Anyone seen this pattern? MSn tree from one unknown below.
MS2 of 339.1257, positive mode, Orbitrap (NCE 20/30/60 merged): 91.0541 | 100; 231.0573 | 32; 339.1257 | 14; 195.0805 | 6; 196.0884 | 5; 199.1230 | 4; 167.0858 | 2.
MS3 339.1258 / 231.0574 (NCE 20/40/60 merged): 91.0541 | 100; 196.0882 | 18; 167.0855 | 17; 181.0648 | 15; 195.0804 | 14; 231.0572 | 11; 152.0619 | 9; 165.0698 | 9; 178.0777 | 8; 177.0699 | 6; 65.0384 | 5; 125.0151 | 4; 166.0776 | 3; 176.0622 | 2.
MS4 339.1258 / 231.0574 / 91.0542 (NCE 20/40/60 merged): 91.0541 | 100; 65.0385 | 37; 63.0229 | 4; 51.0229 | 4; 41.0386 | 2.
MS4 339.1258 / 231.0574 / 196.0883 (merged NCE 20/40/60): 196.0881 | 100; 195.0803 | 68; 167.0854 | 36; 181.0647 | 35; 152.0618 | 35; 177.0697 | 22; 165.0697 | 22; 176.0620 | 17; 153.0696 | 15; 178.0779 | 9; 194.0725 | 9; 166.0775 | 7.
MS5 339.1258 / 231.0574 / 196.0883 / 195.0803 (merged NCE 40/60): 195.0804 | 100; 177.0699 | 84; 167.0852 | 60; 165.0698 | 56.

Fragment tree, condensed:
C20H20ClN2O+, minus C6H8N2 gives C14H12ClO+, minus C7H5ClO gives C7H7+
C20H20ClN2O+, minus C6H8N2 gives C14H12ClO+, minus Cl gives C14H12O+, minus H gives C14H11O+
Which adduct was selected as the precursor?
[M+H]+
Determine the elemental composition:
C20H19ClN2O
Assigned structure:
Clc1ccc(OCc2ccccc2)c(CNCc2ccncc2)c1
